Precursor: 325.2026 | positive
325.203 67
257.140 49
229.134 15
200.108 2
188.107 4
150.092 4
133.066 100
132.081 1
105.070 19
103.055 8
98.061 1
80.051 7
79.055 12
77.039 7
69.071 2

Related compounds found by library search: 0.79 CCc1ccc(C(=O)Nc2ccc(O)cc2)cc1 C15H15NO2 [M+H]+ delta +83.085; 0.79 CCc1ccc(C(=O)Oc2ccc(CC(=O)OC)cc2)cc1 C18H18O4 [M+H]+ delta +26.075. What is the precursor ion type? [M+H]+. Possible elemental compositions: C11H26ClFN8 (+0.1 ppm), C19H24N4O (+1.0 ppm), C16H33FOS2 (-1.1 ppm), C16H25FN4O2 (-2.6 ppm), C12H21FN10 (+5.7 ppm); 25 CHNOPSFCl formulas within 10 ppm. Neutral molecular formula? C19H24N4O. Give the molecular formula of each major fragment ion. 257.140 C14H17N4O+, 133.066 C9H9O+, 105.070 C8H9+. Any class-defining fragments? 77.039 = phenyl. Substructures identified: amide, benzene ring. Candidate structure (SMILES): CCc1ccc(C(=O)N2CCc3nnn(C4CC(C)C4)c3C2)cc1. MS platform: Bruker timsTOF Pro 2. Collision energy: stepped 20/40/60 eV. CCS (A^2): 185.6.
